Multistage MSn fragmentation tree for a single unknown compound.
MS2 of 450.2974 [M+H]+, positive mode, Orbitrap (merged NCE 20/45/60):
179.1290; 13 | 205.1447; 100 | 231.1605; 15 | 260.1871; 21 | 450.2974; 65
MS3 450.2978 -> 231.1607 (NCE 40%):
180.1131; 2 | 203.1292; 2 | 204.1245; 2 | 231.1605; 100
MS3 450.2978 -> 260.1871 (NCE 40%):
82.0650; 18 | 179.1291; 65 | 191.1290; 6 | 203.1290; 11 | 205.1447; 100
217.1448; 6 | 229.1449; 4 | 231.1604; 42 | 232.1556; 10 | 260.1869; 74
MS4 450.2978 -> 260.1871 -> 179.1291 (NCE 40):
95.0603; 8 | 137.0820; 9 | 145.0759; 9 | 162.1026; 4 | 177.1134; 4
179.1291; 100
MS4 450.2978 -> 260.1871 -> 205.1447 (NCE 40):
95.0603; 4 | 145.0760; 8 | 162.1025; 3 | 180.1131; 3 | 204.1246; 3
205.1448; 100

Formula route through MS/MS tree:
C25H36N7O+ -(C12H17N3O)-> C13H19N4+
C25H36N7O+ -(C11H14N2O)-> C14H22N5+ -(C5H7N)-> C9H15N4+
C25H36N7O+ -(C11H14N2O)-> C14H22N5+ -(C3H5N)-> C11H17N4+
Formula	C25H35N7O
Smiles	Cc1cc(N2CCCC2)nc(N2CCN(CC(=O)N3CCN(c4ccccc4)CC3)CC2)n1
Name	2-{4-[4-methyl-6-(pyrrolidin-1-yl)pyrimidin-2-yl]piperazin-1-yl}-1-(4-phenylpiperazin-1-yl)ethan-1-one
